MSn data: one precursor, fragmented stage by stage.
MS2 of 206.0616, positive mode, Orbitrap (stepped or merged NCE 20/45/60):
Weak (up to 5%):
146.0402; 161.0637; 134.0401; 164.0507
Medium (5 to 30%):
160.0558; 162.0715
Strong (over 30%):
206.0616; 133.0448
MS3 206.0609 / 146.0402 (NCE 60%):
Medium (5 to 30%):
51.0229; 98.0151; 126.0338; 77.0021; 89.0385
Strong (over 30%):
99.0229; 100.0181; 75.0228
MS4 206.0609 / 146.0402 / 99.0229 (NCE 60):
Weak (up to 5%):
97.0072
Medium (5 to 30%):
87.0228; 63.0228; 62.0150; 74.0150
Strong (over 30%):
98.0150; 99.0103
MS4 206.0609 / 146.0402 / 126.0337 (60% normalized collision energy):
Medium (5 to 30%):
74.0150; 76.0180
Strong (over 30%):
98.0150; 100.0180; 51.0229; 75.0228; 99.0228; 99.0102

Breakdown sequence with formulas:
C11H9FNO2+, minus C2H4O2 gives C9H5FN+, minus CH2FN gives C8H3+
C11H9FNO2+, minus C2H4O2 gives C9H5FN+, minus FH gives C9H4N+
- Ion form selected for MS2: [M+H]+
- Which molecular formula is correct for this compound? C11H8FNO2
- Structure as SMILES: Cc1nc2cc(F)ccc2cc1C(=O)O
